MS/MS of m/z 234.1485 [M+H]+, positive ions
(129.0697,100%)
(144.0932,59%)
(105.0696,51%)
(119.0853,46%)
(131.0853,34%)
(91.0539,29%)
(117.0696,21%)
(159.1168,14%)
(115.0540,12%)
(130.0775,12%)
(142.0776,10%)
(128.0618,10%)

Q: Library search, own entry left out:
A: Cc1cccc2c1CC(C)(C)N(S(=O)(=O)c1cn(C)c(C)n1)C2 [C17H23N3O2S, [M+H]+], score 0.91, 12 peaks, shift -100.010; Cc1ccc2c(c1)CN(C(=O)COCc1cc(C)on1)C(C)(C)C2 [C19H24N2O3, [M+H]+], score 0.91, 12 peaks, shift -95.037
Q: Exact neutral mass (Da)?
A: 233.1416
Q: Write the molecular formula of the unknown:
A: C14H19NO2
Q: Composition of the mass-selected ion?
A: C14H20NO2+
Q: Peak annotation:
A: 144.0932 C11H12+; 131.0853 C10H11+; 129.0697 C10H9+; 119.0853 C9H11+; 105.0696 C8H9+
Q: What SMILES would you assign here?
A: c1(C)cccc(C2CCCN2CC(=O)O)c1C
Q: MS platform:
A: Orbitrap ID-X
Q: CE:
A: 60% (normalized)
